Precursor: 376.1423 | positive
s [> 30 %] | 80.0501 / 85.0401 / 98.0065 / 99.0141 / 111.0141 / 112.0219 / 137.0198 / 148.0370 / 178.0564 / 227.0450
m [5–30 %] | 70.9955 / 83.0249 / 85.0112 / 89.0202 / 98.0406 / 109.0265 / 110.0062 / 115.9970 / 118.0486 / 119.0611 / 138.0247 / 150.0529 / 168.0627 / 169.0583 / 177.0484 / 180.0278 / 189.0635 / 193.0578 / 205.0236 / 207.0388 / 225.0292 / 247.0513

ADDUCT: [M+H]+
CANDIDATE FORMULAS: C14H27F2NO4S2 (+0.2 ppm), C17H18FN5O4 (+2.0 ppm), C15H20F3N5OS (+2.6 ppm), C18H19F2N5S (+5.6 ppm), C13H27Cl2N3O5 (+6.0 ppm); 94 CHNOPSFCl formulas within 10 ppm
FORMULA: C15H20F3N5OS
FRAGMENTS: 227.0450 C10H9F2N2S+; 148.0370 C6H5F3N+; 112.0219 C5H6NS+
GROUPS: tertiary amine, pyrrolidine, thiazole, trifluoromethyl
SMILES: Cc1noc(C2(C(F)(F)F)CCN(Cc3ncc(CN(C)C)s3)C2)n1
INSTRUMENT: Bruker timsTOF Pro 2
COLLISION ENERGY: 60 eV
CCS: 175.2
